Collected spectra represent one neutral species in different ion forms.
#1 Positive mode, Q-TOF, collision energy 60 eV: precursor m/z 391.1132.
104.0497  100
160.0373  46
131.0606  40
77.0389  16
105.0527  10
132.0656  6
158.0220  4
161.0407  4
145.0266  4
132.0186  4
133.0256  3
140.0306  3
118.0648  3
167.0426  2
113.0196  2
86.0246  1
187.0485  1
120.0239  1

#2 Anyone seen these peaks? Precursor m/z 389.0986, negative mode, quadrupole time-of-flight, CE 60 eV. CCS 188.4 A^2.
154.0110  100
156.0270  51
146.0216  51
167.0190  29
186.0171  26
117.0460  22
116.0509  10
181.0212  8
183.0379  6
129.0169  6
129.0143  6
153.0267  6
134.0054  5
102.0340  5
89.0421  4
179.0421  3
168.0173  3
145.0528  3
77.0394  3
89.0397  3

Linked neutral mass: 390.1059 from 391.1132 as [M+H]+; 390.1059 from 389.0986 as [M-H]-
formula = C17H13F3N6O2
fragments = from the [M+H]+ precursor, 160.0373 C7H5F3N+, 158.0220 C7H3F3N+, 77.0389 C6H5+
smiles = c1(NC(=O)CNC(=O)Cn2nnc(-c3ccccc3)n2)ccc(F)c(F)c1F
